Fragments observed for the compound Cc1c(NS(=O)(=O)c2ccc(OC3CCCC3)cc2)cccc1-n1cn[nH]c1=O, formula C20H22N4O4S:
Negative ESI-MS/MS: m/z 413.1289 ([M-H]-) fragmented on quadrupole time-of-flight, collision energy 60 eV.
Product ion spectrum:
83.0126 7
84.0206 35 C2H2N3O-
92.0271 75
108.0218 100
132.0569 5 C7H6N3-
144.0575 5 C8H6N3-
145.0641 10 C10H9O-
155.9884 23
160.0505 3 C8H6N3O-
161.0967 12 C11H13O-
167.0487 7
168.0582 9
180.0448 13
194.0613 45
195.0692 90
209.0718 10
221.0587 3
225.0590 9 C11H13O3S-
236.0816 6
279.0900 24
